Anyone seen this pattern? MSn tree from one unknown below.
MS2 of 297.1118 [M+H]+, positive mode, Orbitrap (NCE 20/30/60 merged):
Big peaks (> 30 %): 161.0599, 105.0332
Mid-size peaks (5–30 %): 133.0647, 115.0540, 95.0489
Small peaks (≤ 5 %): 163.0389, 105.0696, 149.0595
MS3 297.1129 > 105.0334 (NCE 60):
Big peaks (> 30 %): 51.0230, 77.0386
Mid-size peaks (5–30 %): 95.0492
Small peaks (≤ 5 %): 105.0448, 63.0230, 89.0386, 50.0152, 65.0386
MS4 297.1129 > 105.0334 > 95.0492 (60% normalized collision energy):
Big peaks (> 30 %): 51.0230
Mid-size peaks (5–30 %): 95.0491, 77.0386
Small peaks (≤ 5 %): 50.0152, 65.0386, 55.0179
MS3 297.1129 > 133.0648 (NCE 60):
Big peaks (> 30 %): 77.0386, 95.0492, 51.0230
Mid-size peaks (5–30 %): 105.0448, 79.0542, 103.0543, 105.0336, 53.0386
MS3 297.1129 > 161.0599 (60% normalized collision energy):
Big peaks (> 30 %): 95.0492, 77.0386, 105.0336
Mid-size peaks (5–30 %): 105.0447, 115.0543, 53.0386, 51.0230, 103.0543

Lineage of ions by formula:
C18H17O4+ -(C11H12O3)-> C7H5O+
C18H17O4+ -(C9H8O3)-> C9H9O+
C18H17O4+ -(C8H8O2)-> C10H9O2+
Formula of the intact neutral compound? C18H16O4
Structure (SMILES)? O=C(CCC(=O)c1ccc2c(c1)OCCO2)c1ccccc1
Which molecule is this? Dalosirvat
